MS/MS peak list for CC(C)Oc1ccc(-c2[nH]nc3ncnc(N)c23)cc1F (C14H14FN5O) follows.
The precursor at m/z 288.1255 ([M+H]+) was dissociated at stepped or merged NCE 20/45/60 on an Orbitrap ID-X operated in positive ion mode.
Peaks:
174.035 (7.5)
177.045 (3.8)
181.050 (5.6)
204.056 (3.0)
219.067 (7.5)
229.052 (14.7) [C11H6FN4O+]
246.079 (97.7) [C11H9FN5O+]
288.126 (100.0) [C14H15FN5O+]
